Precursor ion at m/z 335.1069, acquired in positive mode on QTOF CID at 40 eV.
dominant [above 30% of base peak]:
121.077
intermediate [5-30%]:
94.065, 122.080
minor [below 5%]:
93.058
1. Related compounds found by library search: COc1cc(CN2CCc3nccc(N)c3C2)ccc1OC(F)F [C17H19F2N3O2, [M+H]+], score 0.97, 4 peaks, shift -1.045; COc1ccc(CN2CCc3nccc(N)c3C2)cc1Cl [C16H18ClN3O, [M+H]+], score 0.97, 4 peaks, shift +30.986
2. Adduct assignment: [M+H]+
3. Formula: C16H18N2O4S
4. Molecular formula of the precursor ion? C16H19N2O4S+
5. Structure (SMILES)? Cc1cnccc1CNS(=O)(=O)c1ccc2c(c1)OCCCO2
